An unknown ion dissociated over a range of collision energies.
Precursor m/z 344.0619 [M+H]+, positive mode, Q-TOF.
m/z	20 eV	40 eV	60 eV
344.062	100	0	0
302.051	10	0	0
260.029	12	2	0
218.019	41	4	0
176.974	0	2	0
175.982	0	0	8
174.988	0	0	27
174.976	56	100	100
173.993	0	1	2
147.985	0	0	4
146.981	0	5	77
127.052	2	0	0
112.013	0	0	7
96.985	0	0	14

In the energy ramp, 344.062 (C14H13ClF2N3O3+) starts as the base peak and 174.976 (C7H2ClF2O+) ends as it.
formula: C14H12ClF2N3O3
smiles: Cc1nnc(C2CN(C(=O)c3ccc(F)c(Cl)c3F)CCO2)o1
name: 4-(3-chloro-2,4-difluorobenzoyl)-2-(5-methyl-1,3,4-oxadiazol-2-yl)morpholine
